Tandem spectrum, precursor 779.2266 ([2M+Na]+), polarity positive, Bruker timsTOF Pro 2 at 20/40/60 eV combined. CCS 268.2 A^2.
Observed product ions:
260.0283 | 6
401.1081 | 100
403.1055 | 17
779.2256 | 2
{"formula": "C17H22N4O2S2", "smiles": "CC(Sc1nnc(Cc2cccs2)n1C1CC1)C(=O)N1CCOCC1", "name": "2-({4-cyclopropyl-5-[(thiophen-2-yl)methyl]-4H-1,2,4-triazol-3-yl}sulfanyl)-1-(morpholin-4-yl)propan-1-one"}
